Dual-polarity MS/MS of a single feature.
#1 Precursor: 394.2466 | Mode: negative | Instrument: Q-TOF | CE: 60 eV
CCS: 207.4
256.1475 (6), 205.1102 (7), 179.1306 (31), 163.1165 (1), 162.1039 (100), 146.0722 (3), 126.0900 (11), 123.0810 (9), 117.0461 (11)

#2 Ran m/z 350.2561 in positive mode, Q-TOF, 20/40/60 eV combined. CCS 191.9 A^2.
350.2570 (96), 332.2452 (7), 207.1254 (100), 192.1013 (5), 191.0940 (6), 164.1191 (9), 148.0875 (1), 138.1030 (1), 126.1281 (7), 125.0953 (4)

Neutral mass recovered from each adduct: 349.2484 from 394.2466 as [M+HCOO]-, 349.2488 from 350.2561 as [M+H]+.
Elemental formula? C18H31N5O2. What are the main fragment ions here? from the [M+H]+ precursor, 332.2452 C18H30N5O+, 207.1254 C10H15N4O+, 191.0940 C9H11N4O+, 164.1191 C9H14N3+, 126.1281 C8H16N+. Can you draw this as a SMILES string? CC(C)c1nc2n(n1)CC(NC(=O)N1CC(C)(C)OC(C)(C)C1)CC2. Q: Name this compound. 2,2,6,6-tetramethyl-N-[2-(propan-2-yl)-5H,6H,7H,8H-[1,2,4]triazolo[1,5-a]pyridin-6-yl]morpholine-4-carboxamide.
